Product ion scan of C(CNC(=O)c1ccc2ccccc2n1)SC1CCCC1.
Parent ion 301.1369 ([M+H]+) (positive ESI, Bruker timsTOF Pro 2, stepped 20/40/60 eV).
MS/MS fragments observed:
Ion m/z,relative abundance
128.050,1.00
129.074,0.84
199.087,0.52
301.137,0.45
155.061,0.26
215.064,0.13
233.075,0.10
69.070,0.08
CCS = 177.7
